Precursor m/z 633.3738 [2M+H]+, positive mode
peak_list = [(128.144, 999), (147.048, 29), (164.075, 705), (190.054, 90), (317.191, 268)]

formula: C15H28N2O3S
groups: sulfone; urea
smiles: C(C1CC1NC(=O)NC1CCC(C)S(=O)(=O)C1)C(C)(C)C
instrument: Bruker timsTOF Pro 2
collision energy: 40 eV
ccs: 263.4
